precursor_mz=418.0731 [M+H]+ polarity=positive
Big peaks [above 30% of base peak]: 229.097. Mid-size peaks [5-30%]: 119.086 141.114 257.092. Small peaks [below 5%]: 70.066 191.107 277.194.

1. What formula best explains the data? C20H17Cl2N3O3
2. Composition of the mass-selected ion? C20H18Cl2N3O3+
3. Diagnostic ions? 70.066 = pyrrolinium (proline/pyrrolidine immonium)
4. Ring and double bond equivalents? 13
5. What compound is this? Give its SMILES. O=C(Nc1ccc(Cl)cc1Cl)C1CCCN1C(=O)Cc1noc2ccccc12
6. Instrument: Bruker timsTOF Pro 2
7. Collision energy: 20 eV
8. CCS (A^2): 205.7
